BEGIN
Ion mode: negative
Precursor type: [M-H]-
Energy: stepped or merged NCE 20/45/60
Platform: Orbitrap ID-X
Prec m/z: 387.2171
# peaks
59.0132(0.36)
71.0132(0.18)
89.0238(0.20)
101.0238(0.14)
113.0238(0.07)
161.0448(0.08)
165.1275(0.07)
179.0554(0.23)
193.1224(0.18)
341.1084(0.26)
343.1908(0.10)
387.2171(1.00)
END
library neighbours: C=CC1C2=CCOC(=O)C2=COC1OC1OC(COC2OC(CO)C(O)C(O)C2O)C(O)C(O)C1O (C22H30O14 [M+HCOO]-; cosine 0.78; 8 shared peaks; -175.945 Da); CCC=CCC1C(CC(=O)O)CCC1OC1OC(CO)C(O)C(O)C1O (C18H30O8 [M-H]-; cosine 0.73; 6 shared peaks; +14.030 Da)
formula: C23H32O5
diagnostic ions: 59.0132 = acetate or sugar cross-ring ion
class: Fatty Acyls
smiles: O=C(O)CCCC=CCC1C(O)CC(O)C1C=CC(O)CCc1ccccc1
name: Bimatoprost Acid
